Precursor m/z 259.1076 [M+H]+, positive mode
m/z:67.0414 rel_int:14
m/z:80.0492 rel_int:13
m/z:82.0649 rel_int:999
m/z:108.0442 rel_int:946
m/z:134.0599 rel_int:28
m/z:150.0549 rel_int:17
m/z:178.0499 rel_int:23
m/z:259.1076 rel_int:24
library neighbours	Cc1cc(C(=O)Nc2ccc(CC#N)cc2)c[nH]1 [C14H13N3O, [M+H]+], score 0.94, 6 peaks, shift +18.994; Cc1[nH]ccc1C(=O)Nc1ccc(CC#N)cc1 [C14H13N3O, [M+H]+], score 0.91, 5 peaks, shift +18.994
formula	C14H14N2O3
precursor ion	C14H15N2O3+
smiles	Cc1cc(NC(=O)c2cccn2C)ccc1C(=O)O
name	2-methyl-4-(1-methyl-1H-pyrrole-2-amido)benzoic acid
instrument	Orbitrap ID-X
collision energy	30% (normalized)
